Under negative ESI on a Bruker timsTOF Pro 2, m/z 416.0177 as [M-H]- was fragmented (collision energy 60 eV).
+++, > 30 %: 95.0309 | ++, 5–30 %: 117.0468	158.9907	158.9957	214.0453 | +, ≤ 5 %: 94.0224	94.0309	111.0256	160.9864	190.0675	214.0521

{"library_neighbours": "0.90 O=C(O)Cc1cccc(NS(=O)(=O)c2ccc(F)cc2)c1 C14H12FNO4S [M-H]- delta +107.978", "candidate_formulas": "C18H12FN3O4S2 (-0.8 ppm), C10H17ClN5O7PS (-6.0 ppm), C15H7F4N3O7 (+7.1 ppm); 255 CHNOPSFCl formulas within 10 ppm", "formula": "C18H12FN3O4S2", "smiles": "O=C(O)c1cc(S(=O)(=O)Nc2ccc(-c3cn4ccsc4n3)cc2)ccc1F"}
